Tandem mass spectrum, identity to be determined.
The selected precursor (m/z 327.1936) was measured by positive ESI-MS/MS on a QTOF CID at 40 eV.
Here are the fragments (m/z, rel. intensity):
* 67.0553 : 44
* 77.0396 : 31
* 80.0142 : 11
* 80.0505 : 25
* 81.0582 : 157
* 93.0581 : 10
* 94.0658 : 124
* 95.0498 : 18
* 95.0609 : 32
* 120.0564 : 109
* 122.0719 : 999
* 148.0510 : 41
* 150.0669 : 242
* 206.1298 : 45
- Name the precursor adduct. [M+H]+
- Neutral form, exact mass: 326.1855
- The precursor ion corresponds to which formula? C17H23N6O+
- Major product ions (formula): 206.1298 C11H16N3O+; 150.0669 C7H8N3O+; 122.0719 C6H8N3+; 120.0564 C6H6N3+; 81.0582 C5H7N+
- Any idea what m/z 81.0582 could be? C5H7N+
- Loss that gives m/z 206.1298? C6H7N3
- Elemental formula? C17H22N6O
- Degree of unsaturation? 10
- Please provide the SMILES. CC(C)Cn1nnc2c1CC(c1nc(-c3ccn(C)c3)no1)CC2
